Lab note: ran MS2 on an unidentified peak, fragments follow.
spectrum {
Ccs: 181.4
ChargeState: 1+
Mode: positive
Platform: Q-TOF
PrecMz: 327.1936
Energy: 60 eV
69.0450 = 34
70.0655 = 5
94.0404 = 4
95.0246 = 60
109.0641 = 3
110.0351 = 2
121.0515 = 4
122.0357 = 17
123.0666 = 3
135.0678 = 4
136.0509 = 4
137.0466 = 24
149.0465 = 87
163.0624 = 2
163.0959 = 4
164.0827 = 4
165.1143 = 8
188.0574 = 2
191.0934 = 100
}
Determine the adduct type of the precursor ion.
[M+H]+
What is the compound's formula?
C17H22N6O
Assigned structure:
O=C(Nc1cncnc1N1CCCC1)c1ccn(C2CCCC2)n1
